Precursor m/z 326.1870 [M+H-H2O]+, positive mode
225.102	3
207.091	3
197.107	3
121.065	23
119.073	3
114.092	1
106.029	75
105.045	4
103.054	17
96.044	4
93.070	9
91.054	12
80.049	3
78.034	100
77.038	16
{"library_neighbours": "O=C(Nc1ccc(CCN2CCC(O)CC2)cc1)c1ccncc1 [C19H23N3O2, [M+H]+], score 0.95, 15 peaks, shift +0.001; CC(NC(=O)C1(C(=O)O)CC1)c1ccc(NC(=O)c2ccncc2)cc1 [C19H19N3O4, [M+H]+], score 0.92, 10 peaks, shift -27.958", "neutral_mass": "343.1896", "candidate_formulas": "C12H31ClN5O2P (-0.3 ppm), C19H25N3O3 (+2.0 ppm), C16H32ClF2NS (-2.7 ppm), C11H29N5O5S (+3.9 ppm), C19H25F4N (-5.9 ppm); 40 CHNOPSFCl formulas within 10 ppm", "formula": "C19H25N3O3", "precursor_ion": "C19H24N3O2+", "fragments": "121.065 C8H9O+; 106.029 C6H4NO+; 105.045 C6H5N2+; 96.044 C5H6NO+; 93.070 C7H9+; 91.054 C7H7+; 78.034 C5H4N+; 77.038 C6H5+", "smiles": "Cc1ccc(N2CCC(C(=O)N3CCC4C(C3)C4C(=O)O)CC2)nc1", "instrument": "Bruker timsTOF Pro 2", "collision_energy": "60 eV", "ccs": "178.7"}
